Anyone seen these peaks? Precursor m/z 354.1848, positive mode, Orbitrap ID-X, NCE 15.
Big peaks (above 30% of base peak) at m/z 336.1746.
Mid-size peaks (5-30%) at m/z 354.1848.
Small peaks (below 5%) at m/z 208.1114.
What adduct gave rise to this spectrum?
[M+H]+
Empirical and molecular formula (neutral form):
C25H23NO
2D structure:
OC(c1ccc2ccccc2c1)(c1ccc2ccccc2c1)C1CCCN1
Library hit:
(R)-DI-2-NAPHTHYLPROLINOL
